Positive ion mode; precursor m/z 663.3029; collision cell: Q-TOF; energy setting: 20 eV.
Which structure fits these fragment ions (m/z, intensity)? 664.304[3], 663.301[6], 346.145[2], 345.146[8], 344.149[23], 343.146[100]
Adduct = [2M+Na]+
Neutral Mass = 320.1558
Formula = C17H24N2O2S
